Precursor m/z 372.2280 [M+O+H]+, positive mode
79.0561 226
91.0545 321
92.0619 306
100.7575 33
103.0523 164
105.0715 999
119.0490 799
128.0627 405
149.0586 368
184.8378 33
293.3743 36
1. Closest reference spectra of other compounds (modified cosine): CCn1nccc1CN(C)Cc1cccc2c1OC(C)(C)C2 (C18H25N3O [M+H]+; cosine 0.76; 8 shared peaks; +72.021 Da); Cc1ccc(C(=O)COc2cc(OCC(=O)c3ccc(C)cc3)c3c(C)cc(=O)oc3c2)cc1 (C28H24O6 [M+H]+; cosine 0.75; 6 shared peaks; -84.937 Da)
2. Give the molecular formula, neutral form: C21H29N3O2
3. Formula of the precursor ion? C21H30N3O3+
4. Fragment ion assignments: 128.0627 C10H8+; 119.0490 C8H7O+; 105.0715 C8H9+; 92.0619 C7H8+; 91.0545 C7H7+
5. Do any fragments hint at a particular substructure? 91.0545 = benzyl/tropylium
6. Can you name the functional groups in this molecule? methoxy, tertiary amine, benzene ring, pyridine, pyrrolidine
7. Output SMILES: COCc1ccc(CN2CCC(Oc3ccnc(CN(C)C)c3)C2)cc1
8. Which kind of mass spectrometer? Bruker timsTOF Pro 2
9. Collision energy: 60 eV
10. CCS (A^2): 182.5
